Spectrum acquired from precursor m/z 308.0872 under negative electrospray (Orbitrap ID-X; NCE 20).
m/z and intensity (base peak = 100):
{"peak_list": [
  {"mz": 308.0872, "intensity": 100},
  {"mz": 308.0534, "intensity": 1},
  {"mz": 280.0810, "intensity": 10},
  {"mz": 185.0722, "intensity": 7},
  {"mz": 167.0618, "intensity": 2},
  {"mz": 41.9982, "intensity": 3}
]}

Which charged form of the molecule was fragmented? [M-H]-
Neutral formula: C17H15N3OS
Structure, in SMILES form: Cc1ccsc1C=NNC(=O)c1ccc(-n2cccc2)cc1
